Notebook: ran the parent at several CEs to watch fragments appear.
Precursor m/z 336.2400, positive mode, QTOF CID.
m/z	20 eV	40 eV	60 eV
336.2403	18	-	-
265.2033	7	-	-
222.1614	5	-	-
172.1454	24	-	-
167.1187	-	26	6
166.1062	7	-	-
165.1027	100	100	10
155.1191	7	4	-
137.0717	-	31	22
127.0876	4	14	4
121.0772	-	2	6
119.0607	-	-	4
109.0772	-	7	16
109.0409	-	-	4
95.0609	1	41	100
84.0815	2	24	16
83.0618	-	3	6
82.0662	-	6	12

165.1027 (C9H13N2O+) is most intense at low collision energy but is overtaken by 95.0609 (C5H7N2+) at high collision energy.
1. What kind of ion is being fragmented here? [M+H]+
2. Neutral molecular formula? C17H29N5O2
3. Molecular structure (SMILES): CCNC(=O)N1CCC(NC2CCCOC2c2cnn(C)c2)CC1
